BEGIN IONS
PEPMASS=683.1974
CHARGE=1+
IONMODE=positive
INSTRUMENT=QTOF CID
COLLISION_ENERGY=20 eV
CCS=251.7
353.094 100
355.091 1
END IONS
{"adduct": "[2M+Na]+", "neutral_mass": "330.1038", "formula": "C17H18N2O3S"}
